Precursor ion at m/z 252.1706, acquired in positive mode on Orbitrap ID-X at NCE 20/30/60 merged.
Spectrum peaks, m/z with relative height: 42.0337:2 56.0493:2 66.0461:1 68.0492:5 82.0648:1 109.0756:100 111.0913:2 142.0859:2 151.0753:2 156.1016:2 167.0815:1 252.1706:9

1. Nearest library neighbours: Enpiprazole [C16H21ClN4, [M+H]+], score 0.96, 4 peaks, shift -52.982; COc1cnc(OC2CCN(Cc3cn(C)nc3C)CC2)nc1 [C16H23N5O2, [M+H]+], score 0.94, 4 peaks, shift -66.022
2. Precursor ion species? [M+H]+
3. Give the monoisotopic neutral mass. 251.1634
4. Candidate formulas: C13H21N3O2 (-0.2 ppm), C8H22ClN7 (+3.2 ppm), C10H22FN3O3 (-4.8 ppm)
5. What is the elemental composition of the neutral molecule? C13H21N3O2
6. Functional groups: carboxylic acid, tertiary amine, pyrrolidine, pyrazole
7. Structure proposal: Cc1cc(CN2CCC(CCC(=O)O)C2)n(C)n1
